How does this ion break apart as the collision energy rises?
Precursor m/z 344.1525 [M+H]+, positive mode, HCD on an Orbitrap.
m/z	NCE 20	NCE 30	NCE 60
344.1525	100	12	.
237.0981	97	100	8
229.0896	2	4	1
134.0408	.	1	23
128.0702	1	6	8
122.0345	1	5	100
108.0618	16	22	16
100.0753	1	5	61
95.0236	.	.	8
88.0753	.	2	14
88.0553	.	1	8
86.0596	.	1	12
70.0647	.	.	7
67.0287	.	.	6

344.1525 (C14H20F2N5O3+) is most intense at low collision energy but is overtaken by 122.0345 (C5H4N3O+) at high collision energy.
1. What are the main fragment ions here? 237.0981 C10H13N4O3+; 134.0408 C5H6F2NO+; 122.0345 C5H4N3O+; 108.0618 C4H8F2N+; 100.0753 C5H10NO+; 88.0753 C4H10NO+; 86.0596 C4H8NO+
2. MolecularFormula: C14H19F2N5O3
3. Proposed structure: O=C(Cn1cc(NC(=O)N2CCC(F)(F)C2)cn1)N1CCOCC1
